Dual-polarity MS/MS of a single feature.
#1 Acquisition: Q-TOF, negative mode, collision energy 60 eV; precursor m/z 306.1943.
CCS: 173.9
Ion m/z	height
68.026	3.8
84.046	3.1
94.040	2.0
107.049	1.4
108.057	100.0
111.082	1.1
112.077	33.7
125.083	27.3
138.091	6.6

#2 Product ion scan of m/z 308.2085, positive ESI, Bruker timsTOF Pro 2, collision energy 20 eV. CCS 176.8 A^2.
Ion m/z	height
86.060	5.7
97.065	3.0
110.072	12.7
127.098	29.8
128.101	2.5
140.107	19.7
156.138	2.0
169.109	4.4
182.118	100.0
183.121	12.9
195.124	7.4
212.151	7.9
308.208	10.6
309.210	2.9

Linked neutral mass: 307.2016 from 306.1943 as [M-H]-, 307.2012 from 308.2085 as [M+H]+
Which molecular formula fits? C15H25N5O2. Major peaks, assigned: from the [M+H]+ precursor, 212.151 C9H18N5O+; 182.118 C10H16NO2+; 140.107 C8H14NO+; 127.098 C5H11N4+; 110.072 C5H8N3+. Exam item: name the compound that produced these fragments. 3-(cyclopentylformamido)-N-[1-(4H-1,2,4-triazol-3-yl)propyl]butanamide. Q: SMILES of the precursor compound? CCC(NC(=O)CC(C)NC(=O)C1CCCC1)c1nnc[nH]1.
